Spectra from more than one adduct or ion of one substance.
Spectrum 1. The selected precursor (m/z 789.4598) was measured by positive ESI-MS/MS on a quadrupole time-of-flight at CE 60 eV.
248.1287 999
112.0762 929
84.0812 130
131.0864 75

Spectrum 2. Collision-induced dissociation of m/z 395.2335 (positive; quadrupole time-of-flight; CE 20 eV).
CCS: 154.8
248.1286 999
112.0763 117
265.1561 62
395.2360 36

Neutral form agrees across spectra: 394.2263 from 789.4598 as [2M+H]+, 394.2262 from 395.2335 as [M+H]+.
- Which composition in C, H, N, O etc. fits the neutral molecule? C24H30N2O3
- Assigned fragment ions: from the [2M+H]+ precursor, 248.1287 C14H18NO3+; 131.0864 C10H11+; 112.0762 C6H10NO+; 84.0812 C5H10N+
- 2D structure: N(Cc1ccc(OCC(=O)N2CCCC2)c(OC)c1)C1CCCc2ccccc21
